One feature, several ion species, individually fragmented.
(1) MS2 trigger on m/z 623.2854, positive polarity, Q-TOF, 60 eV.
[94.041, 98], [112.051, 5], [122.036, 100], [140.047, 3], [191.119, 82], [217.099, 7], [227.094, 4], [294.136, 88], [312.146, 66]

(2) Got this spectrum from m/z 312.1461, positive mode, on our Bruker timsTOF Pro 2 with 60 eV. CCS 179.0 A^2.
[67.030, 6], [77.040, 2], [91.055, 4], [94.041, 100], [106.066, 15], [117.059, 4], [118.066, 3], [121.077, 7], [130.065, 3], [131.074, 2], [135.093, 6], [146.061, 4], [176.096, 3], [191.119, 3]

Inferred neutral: 311.1391 from 623.2854 as [2M+H]+, 311.1388 from 312.1461 as [M+H]+
formula	C16H17N5O2
fragments	from the [M+H]+ precursor, 135.093 C8H11N2+, 121.077 C7H9N2+, 117.059 C8H7N+, 106.066 C7H8N+, 94.041 C4H4N3+
smiles	c1(C(=O)Nc2ccc(N3CCCC3=O)c(C)c2)nccnc1N
